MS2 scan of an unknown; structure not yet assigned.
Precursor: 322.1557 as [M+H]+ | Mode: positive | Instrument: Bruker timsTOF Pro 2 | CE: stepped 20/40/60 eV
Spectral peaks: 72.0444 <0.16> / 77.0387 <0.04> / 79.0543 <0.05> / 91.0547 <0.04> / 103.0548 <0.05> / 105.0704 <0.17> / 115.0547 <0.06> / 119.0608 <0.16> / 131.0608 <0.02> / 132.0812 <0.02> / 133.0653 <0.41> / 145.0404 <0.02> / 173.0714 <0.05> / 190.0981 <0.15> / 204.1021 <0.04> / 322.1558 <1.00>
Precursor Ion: C19H20N3O2+
Formula: C19H19N3O2
Groups: amide, alcohol, benzene ring, imidazole
Smiles: O=C(CCn1cnc2ccccc21)NC1c2ccccc2CC1O
